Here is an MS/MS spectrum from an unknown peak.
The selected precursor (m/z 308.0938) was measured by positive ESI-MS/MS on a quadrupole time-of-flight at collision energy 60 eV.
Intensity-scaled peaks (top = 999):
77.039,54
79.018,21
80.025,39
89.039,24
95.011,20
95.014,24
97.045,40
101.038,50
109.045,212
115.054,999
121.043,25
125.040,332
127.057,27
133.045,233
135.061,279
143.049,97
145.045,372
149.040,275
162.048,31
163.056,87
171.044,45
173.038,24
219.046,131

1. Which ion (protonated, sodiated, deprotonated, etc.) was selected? [M+H]+
2. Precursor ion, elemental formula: C15H15FNO5+
3. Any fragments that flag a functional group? 109.045 = fluorobenzyl; 77.039 = phenyl
4. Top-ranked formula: C15H14FNO5
5. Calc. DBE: 9
6. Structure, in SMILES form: O=C(O)CCNC(=O)c1ccc(COc2ccc(F)cc2)o1
